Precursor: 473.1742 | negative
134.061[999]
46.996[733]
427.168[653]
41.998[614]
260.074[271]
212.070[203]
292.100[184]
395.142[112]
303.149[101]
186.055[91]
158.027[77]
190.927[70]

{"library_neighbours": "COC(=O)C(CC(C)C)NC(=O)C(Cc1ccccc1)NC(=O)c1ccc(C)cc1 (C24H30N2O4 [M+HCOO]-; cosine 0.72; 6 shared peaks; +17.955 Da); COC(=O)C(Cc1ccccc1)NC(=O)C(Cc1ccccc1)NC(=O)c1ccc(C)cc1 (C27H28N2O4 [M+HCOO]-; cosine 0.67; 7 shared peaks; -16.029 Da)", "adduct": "[M+HCOO]-", "neutral_mass": "428.1770", "formula": "C23H28N2O4S", "diagnostic_ions": "41.998 = cyanate", "smiles": "COC(=O)C(CCSC)NC(=O)C(Cc1ccccc1)NC(=O)c1ccc(C)cc1", "instrument": "Orbitrap ID-X, MSn scans merged into one pseudo-MS2", "collision_energy": "stepped or merged NCE 15/20/40/60"}
